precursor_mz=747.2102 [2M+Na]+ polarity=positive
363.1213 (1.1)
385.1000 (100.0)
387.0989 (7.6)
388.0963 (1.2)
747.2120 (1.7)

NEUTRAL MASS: 362.1100
FORMULA: C18H19FN2O3S
INSTRUMENT: Bruker timsTOF Pro 2
COLLISION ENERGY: 20 eV
CCS: 264.1
